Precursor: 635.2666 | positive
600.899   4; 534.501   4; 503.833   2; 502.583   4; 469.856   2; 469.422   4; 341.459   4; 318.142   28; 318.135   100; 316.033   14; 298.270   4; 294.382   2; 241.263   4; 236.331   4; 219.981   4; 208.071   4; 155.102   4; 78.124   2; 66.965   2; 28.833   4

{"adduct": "[2M+H]+", "formula": "C17H20ClN3O", "instrument": "Bruker timsTOF Pro 2", "collision_energy": "20 eV", "ccs": "244.4"}
